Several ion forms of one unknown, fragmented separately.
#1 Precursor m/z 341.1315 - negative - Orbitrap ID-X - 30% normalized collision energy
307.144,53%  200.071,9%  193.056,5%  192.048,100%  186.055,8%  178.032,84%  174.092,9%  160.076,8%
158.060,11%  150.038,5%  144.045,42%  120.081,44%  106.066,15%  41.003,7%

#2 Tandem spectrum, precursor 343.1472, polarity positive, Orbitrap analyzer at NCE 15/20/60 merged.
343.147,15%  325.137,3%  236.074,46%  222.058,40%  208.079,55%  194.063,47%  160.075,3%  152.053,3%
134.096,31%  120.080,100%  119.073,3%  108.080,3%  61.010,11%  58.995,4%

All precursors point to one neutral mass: 342.1388 from 341.1315 as [M-H]-, 342.1399 from 343.1472 as [M+H]+.
Question: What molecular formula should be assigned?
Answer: C19H22N2O2S
Question: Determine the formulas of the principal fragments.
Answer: from the [M+H]+ precursor, 236.074 C12H14NO2S+, 222.058 C11H12NO2S+, 208.079 C11H14NOS+, 194.063 C10H12NOS+, 120.080 C8H10N+
Question: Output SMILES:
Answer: N(C(=O)CSCC(=O)Nc1ccc(C)cc1)c1ccccc1CC
